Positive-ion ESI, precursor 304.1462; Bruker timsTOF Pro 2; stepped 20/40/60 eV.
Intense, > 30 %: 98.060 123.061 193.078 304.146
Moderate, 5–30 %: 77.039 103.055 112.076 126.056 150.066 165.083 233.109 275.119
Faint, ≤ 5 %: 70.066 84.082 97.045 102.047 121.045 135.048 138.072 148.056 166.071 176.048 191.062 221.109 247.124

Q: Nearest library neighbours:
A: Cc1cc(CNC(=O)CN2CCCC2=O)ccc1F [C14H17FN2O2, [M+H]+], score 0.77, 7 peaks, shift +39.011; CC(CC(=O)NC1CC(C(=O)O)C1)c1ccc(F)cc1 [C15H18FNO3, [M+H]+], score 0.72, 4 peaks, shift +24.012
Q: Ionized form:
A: [M+H]+
Q: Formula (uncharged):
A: C16H18FN3O2
Q: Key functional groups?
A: lactam; benzene ring; aryl fluoride
Q: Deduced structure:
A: Cc1cccc(Cc2noc(C3(C)CCC(=O)NC3)n2)c1F
